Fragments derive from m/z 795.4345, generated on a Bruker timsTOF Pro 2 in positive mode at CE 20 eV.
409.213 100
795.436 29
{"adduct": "[2M+Na]+", "formula": "C20H27FN6O"}
